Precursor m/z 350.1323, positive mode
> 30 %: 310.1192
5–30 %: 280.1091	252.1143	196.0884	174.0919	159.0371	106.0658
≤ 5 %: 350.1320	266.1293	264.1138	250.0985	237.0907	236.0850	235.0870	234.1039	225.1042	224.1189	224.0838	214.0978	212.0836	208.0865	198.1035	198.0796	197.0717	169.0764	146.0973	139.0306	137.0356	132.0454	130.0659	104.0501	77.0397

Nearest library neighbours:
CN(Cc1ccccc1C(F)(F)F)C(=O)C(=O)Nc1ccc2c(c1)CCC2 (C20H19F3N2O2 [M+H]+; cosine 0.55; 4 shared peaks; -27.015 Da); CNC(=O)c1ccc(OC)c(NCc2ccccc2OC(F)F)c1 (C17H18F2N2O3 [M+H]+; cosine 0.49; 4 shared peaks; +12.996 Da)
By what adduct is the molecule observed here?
[M+H]+
Based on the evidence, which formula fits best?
C17H17F2N3O3
Assign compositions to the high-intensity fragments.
310.1192 C17H16N3O3+; 266.1293 C16H16N3O+; 174.0919 C11H12NO+; 159.0371 C6H5F2N2O+
Which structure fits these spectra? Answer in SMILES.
Cn1ncc(C(=O)OCC2CC(=O)N(c3ccccc3)C2)c1C(F)F
Compound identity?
(5-oxo-1-phenylpyrrolidin-3-yl)methyl 5-(difluoromethyl)-1-methyl-1H-pyrazole-4-carboxylate
Which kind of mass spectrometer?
Bruker timsTOF Pro 2
Energy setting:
stepped 20/40/60 eV
Collision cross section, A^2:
174.4
